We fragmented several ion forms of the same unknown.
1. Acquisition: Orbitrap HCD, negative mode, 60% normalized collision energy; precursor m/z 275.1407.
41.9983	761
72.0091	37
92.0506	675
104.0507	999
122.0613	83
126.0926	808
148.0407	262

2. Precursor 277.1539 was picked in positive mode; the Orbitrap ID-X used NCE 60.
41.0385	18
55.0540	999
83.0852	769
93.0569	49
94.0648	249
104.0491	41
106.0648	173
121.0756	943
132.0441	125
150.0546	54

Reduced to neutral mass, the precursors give 276.1480 from 275.1407 as [M-H]-; 276.1466 from 277.1539 as [M+H]+.
Question: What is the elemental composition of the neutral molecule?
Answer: C15H20N2O3
Question: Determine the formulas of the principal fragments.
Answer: from the [M-H]- precursor, 148.0407 C8H6NO2-; 126.0926 C7H12NO-; 104.0507 C7H6N-; 92.0506 C6H6N-; 41.9983 CNO-
Question: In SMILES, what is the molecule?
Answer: O=C(NC(Cc1ccccn1)C(=O)O)C1CCCCC1
Question: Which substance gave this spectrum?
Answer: 2-(cyclohexylformamido)-3-(pyridin-2-yl)propanoic acid
